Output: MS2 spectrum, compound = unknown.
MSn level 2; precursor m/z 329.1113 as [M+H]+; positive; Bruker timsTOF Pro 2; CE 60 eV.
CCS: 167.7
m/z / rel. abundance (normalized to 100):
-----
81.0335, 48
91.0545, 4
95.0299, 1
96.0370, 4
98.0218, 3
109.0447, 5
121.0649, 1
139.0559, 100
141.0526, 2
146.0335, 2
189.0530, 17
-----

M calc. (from [M+H]+): 329.1113 - 1.0073 = 328.1040 Da
Mass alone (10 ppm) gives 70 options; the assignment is C15H15F3N2O3, error +1.7 ppm, RDBE 8.
My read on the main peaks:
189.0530 C9H8F3O+, loss of C6H8N2O2
91.0545 C7H7+, loss of C8H9F3N2O3; benzyl/tropylium
81.0335 C5H5O+, loss of C10H11F3N2O2
Fragment-to-structure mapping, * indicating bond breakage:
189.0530 *C(c1ccc(OC)cc1)C(F)(F)F
81.0335 *Cc1ccco1
Identified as COc1ccc(C(NC(=O)NCc2ccco2)C(F)(F)F)cc1 (molecular formula C15H15F3N2O3).
